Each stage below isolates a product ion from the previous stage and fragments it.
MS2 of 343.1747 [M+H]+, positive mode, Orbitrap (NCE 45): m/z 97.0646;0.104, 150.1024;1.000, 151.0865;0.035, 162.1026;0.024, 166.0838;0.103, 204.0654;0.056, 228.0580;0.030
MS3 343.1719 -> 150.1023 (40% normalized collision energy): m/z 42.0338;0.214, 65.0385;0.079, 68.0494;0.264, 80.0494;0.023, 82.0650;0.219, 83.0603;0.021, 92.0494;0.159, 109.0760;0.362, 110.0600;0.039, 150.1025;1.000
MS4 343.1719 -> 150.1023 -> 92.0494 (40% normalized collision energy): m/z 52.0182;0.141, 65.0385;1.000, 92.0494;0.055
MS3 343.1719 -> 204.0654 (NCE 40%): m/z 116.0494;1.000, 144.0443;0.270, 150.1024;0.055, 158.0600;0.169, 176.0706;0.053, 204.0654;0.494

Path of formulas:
C16H22F3N4O+ -(C8H10F3NO)-> C8H12N3+ -(C2H6N2)-> C6H6N+
formula	C16H21F3N4O
smiles	Cc1nc(NC(=O)C2CCCN(CC(F)(F)F)C2)cc(C2CC2)n1
